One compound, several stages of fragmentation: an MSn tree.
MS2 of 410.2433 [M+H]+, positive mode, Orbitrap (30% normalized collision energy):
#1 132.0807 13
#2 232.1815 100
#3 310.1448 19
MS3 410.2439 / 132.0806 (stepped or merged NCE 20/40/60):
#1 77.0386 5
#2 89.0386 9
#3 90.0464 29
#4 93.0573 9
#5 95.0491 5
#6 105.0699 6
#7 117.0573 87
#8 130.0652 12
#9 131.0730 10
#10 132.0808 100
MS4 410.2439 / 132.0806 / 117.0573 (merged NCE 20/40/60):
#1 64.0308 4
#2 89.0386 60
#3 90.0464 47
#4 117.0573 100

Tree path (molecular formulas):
C24H32N3O3+, minus C15H22N2O3 gives C9H10N+, minus CH3 gives C8H7N+
FORMULA	C24H31N3O3
SMILES	CC(C)c1cc(C(=O)N2Cc3ccc(CN4CCN(C)CC4)cc3C2)c(O)cc1O
NAME	Onalespib
